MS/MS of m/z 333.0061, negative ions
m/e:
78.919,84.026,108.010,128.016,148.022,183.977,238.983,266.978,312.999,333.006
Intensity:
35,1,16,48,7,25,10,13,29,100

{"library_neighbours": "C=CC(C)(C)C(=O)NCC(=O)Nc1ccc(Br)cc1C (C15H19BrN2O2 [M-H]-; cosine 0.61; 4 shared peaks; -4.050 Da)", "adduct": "[M-H]-", "formula": "C12H13BrF2N2O2", "neutral_losses": "FH (hydrogen fluoride) to 312.999", "groups": "amide, benzene ring, aryl bromide", "smiles": "Cc1cc(Br)ccc1NC(=O)CNC(=O)C(C)(F)F", "instrument": "Bruker timsTOF Pro 2", "collision_energy": "stepped 20/40/60 eV", "ccs": "165.7"}
